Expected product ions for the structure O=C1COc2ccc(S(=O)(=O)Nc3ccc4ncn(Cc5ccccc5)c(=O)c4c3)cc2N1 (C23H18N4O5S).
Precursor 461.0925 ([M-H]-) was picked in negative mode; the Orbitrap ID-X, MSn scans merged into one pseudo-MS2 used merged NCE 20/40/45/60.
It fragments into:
mz,intensity
95.013,8
148.039,12
159.043,35
181.990,8
195.055,14
212.001,12
220.050,17
222.066,24
250.096,8
262.061,14
264.063,11
305.066,31
306.074,21
309.043,7
341.033,22
355.118,10
369.028,23
370.035,12
419.080,11
461.090,100
